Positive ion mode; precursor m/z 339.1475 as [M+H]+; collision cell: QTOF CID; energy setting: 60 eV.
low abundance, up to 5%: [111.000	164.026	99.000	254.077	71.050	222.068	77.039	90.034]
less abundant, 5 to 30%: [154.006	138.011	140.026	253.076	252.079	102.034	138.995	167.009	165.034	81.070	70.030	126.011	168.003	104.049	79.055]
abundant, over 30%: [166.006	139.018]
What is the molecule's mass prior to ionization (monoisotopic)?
338.1397
Identify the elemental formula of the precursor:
C17H24ClN2O3+
What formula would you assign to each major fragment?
253.076 C12H14ClN2O2+, 252.079 C13H15ClNO2+, 166.006 C8H5ClNO+, 154.006 C7H5ClNO+, 138.011 C7H5ClN+
Suggest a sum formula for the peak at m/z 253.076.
C12H14ClN2O2+
Identify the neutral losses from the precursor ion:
C4H9NO (morpholine) to 252.079
Give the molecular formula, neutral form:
C17H23ClN2O3
Unsaturation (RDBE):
7
Substructures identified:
amide, aniline nitrogen, benzene ring, morpholine, aryl chloride
SMILES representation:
O=C(c1ccc(NCCC2CCCO2)cc1Cl)N1CCOCC1
